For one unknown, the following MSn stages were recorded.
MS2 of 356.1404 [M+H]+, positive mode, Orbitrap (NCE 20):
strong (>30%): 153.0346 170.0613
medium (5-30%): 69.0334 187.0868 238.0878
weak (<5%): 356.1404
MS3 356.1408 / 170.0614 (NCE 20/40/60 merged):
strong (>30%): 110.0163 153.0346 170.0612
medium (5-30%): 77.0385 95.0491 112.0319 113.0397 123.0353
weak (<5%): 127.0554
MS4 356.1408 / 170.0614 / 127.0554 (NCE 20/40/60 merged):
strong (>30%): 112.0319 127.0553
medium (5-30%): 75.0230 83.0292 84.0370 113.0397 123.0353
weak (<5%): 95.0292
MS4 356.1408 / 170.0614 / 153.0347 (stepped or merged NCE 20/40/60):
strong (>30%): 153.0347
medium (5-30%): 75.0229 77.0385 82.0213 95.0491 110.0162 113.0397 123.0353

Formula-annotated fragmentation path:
C19H19FN3O3+, minus C11H10N2O gives C8H9FNO2+, minus CHNO gives C7H8FO+
C19H19FN3O3+, minus C11H10N2O gives C8H9FNO2+, minus H3N gives C8H6FO2+
Q: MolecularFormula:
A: C19H18FN3O3
Q: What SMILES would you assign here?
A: COc1ccc(C(=O)NCC(C)c2nc(-c3ccccc3)no2)c(F)c1
